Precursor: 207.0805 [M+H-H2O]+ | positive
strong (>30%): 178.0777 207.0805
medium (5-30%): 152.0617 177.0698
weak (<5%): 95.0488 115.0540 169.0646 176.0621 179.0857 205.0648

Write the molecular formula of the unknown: C15H12O2
Identify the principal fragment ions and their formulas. 178.0777 C14H10+; 177.0698 C14H9+
Structure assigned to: 2'-Hydroxychalcone
Structure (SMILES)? O=C(C=Cc1ccccc1)c1ccccc1O
Where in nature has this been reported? Cryptocarya concinna
Instrument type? Orbitrap ID-X
CE: merged NCE 20/60/75
